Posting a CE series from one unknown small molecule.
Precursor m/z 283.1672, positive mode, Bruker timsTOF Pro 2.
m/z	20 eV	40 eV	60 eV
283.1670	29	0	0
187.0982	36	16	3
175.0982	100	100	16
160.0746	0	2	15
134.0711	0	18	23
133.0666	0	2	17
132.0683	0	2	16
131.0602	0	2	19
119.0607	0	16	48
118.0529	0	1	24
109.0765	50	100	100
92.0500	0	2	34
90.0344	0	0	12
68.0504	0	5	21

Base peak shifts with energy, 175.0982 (C9H11N4+) first, then 109.0765 (C6H9N2+) at the top of the ramp.
1. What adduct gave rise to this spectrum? [M+H]+
2. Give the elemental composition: C15H18N6
3. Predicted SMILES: Cc1n[nH]c(C)c1CNc1cccc(-c2ncn(C)n2)c1
